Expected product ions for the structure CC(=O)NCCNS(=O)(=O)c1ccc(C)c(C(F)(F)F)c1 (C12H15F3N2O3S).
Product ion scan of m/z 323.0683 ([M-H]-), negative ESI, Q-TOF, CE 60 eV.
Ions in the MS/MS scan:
Tall (above 30% of base peak): [159.043; 174.054]
Medium (5-30%): [77.966; 79.982; 114.035; 134.042; 154.048; 238.017]
Short (below 5%): [63.964; 78.975; 175.037; 175.041]
